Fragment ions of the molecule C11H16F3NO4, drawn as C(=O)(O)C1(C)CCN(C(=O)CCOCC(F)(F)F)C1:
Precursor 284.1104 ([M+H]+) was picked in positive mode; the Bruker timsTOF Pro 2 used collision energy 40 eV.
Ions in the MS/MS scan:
strong (>30%): 84.081 [C5H10N+] 113.021 [C3H4F3O+]
medium (5-30%): 82.065 [C5H8N+] 83.011 [C2H2F3+] 112.076 [C6H10NO+] 128.071 [C6H10NO2+] 130.087 [C6H12NO2+] 184.097 [C9H14NO3+]
Ion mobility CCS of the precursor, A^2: 157.5
